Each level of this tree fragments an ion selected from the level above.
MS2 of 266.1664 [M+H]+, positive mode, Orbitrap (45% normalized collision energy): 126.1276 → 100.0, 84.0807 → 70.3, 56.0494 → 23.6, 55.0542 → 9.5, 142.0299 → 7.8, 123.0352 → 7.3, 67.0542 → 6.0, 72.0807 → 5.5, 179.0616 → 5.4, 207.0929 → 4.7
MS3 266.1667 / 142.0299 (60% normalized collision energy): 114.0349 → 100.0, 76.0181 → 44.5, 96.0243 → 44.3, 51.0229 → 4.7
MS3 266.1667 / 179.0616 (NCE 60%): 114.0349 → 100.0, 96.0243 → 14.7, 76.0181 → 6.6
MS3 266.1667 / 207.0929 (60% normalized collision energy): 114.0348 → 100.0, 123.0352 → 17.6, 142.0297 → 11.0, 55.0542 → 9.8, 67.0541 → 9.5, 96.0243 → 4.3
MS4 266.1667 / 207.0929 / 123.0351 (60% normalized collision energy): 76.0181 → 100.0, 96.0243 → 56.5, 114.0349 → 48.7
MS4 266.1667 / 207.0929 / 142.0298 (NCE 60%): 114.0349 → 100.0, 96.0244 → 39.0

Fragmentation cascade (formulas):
C14H21FN3O+, minus C5H17FN2 gives C9H4NO+
C14H21FN3O+, minus C5H13N gives C9H8FN2O+
C14H21FN3O+, minus C3H9N gives C11H12FN2O+, minus C5H8O gives C6H4FN2+
C14H21FN3O+, minus C3H9N gives C11H12FN2O+, minus C2H8FN gives C9H4NO+
Formula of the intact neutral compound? C14H20FN3O
Candidate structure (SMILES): CC(C)N1CCC(NC(=O)c2ccc(F)cn2)CC1
